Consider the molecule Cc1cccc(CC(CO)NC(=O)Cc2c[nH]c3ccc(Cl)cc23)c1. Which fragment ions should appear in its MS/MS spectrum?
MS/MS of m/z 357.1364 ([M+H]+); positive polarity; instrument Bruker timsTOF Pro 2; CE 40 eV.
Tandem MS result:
# above 30% of base peak
105.070	131.086	164.027
# 5-30%
91.055	148.113	166.123
# below 5%
79.055	92.050	103.055	116.063	119.086	128.050
CCS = 178.7
